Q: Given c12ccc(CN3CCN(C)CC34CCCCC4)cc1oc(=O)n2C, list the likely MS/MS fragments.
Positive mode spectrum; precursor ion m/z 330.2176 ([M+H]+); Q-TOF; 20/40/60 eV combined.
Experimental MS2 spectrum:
77.039; I=0.03 (C6H5+)
91.055; I=0.02 (C7H7+)
103.042; I=0.07 (C7H5N+)
118.066; I=0.10 (C8H8N+)
162.056; I=1.00 (C9H8NO2+)
167.155; I=0.02 (C10H19N2+)
330.218; I=0.08 (C19H28N3O2+)
CCS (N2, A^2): 184.6
